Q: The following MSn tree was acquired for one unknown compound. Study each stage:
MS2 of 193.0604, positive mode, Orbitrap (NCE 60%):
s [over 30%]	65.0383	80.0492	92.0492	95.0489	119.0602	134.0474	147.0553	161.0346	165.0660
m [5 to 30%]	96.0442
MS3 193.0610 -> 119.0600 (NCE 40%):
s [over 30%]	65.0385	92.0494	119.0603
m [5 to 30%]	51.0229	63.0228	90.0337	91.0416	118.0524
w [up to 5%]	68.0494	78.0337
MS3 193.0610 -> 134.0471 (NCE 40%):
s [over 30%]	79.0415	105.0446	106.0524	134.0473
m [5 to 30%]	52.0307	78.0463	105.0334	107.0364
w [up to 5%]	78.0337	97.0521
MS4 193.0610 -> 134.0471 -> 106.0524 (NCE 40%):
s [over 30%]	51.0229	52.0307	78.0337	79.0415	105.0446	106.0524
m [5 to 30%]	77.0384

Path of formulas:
C9H9N2O3+ -(C2H2O3)-> C7H7N2+
C9H9N2O3+ -(C2H3O2)-> C7H6N2O+ -(CO)-> C6H6N2+
ADDUCT: [M+H]+
FORMULA: C9H8N2O3
SMILES: Cn1ncc2c(O)cc(C(=O)O)cc21
